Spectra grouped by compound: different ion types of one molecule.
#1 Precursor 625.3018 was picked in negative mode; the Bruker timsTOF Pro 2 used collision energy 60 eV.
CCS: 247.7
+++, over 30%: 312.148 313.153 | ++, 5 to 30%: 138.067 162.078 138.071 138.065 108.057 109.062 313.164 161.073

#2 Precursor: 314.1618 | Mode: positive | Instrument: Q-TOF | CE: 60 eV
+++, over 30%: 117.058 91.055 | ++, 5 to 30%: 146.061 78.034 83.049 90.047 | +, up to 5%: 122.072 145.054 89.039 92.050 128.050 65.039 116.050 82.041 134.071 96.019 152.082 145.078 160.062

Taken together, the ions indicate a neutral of 313.1545 from 625.3018 as [2M-H]-; 313.1545 from 314.1618 as [M+H]+.
From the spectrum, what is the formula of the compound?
C16H19N5O2
MS2 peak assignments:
from the [2M-H]- precursor, 312.148 C16H18N5O2-, 161.073 C9H9N2O-, 138.067 C6H8N3O-, 108.057 C5H6N3-
Annotated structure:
O=C(NCC1CCOC1c1ncn[nH]1)c1cccnc1C1CC1
